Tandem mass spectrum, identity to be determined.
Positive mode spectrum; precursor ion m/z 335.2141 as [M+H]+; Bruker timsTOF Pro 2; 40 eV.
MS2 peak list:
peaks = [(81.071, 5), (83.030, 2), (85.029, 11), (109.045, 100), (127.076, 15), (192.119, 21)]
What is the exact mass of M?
334.2057
What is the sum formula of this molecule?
C19H27FN2O2
Propose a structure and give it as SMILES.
O=C(CCC1CCCO1)NC1CCN(Cc2ccc(F)cc2)CC1
Putative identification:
N-{1-[(4-fluorophenyl)methyl]piperidin-4-yl}-3-(oxolan-2-yl)propanamide
